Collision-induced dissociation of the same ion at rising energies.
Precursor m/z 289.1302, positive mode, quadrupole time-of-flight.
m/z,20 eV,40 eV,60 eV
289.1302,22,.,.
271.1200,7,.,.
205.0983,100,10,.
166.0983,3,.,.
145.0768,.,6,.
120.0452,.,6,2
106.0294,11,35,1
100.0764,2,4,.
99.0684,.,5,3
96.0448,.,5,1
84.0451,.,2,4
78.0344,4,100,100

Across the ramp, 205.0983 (C11H13N2O2+) is the base peak at the low end and 78.0344 (C5H4N+) at the high end.
1. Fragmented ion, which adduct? [M+H]+
2. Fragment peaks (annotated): 205.0983 C11H13N2O2+, 106.0294 C6H4NO+, 78.0344 C5H4N+
3. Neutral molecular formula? C14H16N4O3
4. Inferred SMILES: Cc1noc(C2C(C)OCCN2C(=O)c2ccccn2)n1
5. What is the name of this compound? (2R,3S)-2-methyl-3-(3-methyl-1,2,4-oxadiazol-5-yl)-4-(pyridine-2-carbonyl)morpholine
